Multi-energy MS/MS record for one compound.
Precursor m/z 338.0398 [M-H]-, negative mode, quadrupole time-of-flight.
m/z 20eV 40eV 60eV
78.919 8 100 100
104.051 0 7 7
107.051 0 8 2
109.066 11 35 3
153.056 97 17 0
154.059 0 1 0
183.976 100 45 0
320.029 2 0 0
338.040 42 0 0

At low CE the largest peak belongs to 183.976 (C7H7BrN-); by high CE, 78.919 (Br-) is largest.
1. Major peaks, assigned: 183.976 C7H7BrN-; 153.056 C8H9O3-; 109.066 C7H9O-; 78.919 Br-
2. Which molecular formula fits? C15H18BrNO3
3. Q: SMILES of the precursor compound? C1CCC(CC(=O)Nc2ccc(C)cc2Br)(C(=O)O)C1
